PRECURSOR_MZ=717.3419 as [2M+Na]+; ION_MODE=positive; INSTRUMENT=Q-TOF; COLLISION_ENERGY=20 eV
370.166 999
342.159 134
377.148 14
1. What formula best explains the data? C17H22FN5O2
